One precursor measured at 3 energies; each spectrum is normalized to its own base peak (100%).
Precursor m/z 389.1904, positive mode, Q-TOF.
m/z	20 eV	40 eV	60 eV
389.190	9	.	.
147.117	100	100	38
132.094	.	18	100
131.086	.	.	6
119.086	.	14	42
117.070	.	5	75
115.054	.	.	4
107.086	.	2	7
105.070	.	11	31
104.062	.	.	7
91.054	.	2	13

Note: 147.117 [C11H15+] is the top peak at low CE, replaced by 132.094 [C10H12+] once the energy is high.
Question: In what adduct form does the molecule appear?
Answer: [M+H]+
Question: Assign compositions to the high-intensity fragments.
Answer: 147.117 C11H15+, 132.094 C10H12+, 119.086 C9H11+, 117.070 C9H9+, 105.070 C8H9+, 91.054 C7H7+
Question: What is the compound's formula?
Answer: C21H28N2O3S
Question: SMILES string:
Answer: Cc1ccc(S(C)(=O)=O)cc1NC(=O)CNCc1ccc(C(C)(C)C)cc1
